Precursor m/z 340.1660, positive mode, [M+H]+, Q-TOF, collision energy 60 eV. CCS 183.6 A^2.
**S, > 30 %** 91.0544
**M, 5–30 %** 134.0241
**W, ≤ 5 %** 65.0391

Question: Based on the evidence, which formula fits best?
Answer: C19H21N3O3
Question: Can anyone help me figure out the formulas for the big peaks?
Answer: 134.0241 C7H4NO2+; 91.0544 C7H7+; 65.0391 C5H5+
Question: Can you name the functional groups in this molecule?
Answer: amide; alcohol; tertiary amine; nitrile; benzene ring; pyrrolidine; furan
Question: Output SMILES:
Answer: C(c1ccccc1)N1CC(O)CC1CNC(=O)c1cc(C#N)oc1C
